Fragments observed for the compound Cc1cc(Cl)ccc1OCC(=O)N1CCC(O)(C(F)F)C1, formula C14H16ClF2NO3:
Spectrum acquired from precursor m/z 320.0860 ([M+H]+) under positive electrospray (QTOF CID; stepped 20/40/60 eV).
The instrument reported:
strong (>30%): 128.071 [C6H10NO2+] 179.076 [C7H11F2NO2+] 320.087 [C14H17ClF2NO3+]
medium (5-30%): 85.053 [C4H7NO+] 86.061 [C4H8NO+] 91.055 [C4H8FO+] 120.062 [C5H8F2N+] 125.016 138.073 [C5H10F2NO+] 150.073 [C6H10F2NO+] 155.027 162.073 [C7H10F2NO+] 183.021 [C9H8ClO2+]
weak (<5%): 100.056 [C5H7FN+] 117.059 [C5H8FNO+] 127.032 136.058 [C5H8F2NO+] 178.068 [C7H10F2NO2+]
